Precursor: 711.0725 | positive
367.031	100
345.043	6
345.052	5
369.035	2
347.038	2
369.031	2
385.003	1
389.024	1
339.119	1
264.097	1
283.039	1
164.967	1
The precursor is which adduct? [2M+Na]+. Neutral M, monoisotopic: 344.0413. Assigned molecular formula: C12H13FN4O3S2. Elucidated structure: CC(C(=O)Nc1nnc(NS(C)(=O)=O)s1)c1ccccc1F. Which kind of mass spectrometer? Bruker timsTOF Pro 2. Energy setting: stepped 20/40/60 eV. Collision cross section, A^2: 246.1.
